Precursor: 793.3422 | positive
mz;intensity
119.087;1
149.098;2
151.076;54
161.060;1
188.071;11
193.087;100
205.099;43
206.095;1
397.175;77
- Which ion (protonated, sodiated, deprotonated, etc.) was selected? [2M+H]+
- Proposed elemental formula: C22H24N2O5
- For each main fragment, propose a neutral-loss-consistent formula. 397.175 C22H25N2O5+, 205.099 C11H13N2O2+, 193.087 C11H13O3+, 188.071 C11H10NO2+, 151.076 C9H11O2+
- What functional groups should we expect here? ester; amide; methoxy; benzene ring
- Can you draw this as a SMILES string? O=C(CC(NC(=O)c1ccc2c(c1)CCN2C(C)=O)c1ccc(OC)cc1)OC
- Instrument: Bruker timsTOF Pro 2
- Which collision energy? 20/40/60 eV combined
- Collision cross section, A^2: 282.0
